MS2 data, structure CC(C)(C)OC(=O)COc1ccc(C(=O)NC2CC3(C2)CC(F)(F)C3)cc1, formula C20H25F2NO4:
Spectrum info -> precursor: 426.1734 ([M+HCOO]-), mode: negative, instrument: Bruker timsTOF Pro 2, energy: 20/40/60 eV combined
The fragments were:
92.027 39
93.037 33
106.042 37 = C7H6O-
120.021 49 = C7H4O2-
162.056 123 = C9H8NO2-
266.100 243 = C14H14F2NO2-
276.124 81 = C15H18NO4-
380.169 999 = C20H24F2NO4-
CCS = 206.4
